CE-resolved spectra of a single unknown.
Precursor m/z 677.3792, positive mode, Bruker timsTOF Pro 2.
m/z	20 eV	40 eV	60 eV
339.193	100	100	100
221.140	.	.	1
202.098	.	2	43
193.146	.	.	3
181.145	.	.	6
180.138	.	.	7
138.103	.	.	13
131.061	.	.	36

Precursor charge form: [2M+H]+
Can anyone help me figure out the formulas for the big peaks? 339.193 C18H23N6O+; 202.098 C11H12N3O+; 138.103 C7H12N3+; 131.061 C8H7N2+
Which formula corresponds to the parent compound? C18H22N6O
Known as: 2-(1H-indazol-1-yl)-1-[8-methyl-3-(propan-2-yl)-5H,6H,7H,8H-[1,2,4]triazolo[4,3-a]pyrazin-7-yl]ethan-1-one
Structure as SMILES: c1ccc2c(c1)cnn2CC(=O)N1CCn2c(C(C)C)nnc2C1C
